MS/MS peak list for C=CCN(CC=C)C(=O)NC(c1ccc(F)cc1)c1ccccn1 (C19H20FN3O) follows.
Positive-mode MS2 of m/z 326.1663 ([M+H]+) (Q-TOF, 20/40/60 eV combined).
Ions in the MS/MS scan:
strong (>30%): 185.065 [C12H8FN+] 186.072 [C12H9FN+] 229.078 [C13H10FN2O+]
weak (<5%): 98.097 [C6H12N+]
Collision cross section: 176.2
